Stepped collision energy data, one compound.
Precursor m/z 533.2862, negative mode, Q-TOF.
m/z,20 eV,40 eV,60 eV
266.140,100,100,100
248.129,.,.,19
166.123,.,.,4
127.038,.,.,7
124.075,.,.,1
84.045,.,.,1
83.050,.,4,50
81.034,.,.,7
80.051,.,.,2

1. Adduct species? [2M-H]-
2. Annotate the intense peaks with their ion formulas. 266.140 C14H20NO4-; 248.129 C14H18NO3-; 83.050 C5H7O-
3. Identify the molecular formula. C14H21NO4
4. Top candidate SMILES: O=C(O)CCCCC(=O)N1CC2C3CCC(O3)C2C1
5. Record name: 6-{10-oxa-4-azatricyclo[5.2.1.0,2,6]decan-4-yl}-6-oxohexanoic acid
